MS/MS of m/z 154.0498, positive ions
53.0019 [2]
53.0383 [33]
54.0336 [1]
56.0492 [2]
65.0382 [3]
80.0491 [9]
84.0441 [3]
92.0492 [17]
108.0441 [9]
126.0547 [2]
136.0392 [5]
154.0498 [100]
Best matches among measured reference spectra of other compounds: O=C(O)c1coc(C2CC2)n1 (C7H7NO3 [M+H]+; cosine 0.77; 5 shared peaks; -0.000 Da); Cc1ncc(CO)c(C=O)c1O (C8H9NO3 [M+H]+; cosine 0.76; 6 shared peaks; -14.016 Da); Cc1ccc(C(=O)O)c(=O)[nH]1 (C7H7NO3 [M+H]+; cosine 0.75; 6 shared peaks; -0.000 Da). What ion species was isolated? [M+H]+. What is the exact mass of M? 153.0426. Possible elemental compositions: C7H7NO3 (-0.5 ppm), C5H9F2NS (+1.0 ppm). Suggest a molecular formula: C7H7NO3. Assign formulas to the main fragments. 136.0392 C7H6NO2+, 108.0441 C6H6NO+, 92.0492 C6H6N+, 80.0491 C5H6N+. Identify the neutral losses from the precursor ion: H2O (water) to 136.0392; CH2O2 (formic acid (or H2O + CO)) to 108.0441. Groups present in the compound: carboxylic acid, pyridine. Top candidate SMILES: c1(=O)c(C)c[nH]cc1C(=O)O. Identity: 4-hydroxy-5-methylpyridine-3-carboxylic acid. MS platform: Orbitrap ID-X. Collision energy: merged NCE 20/45/60.
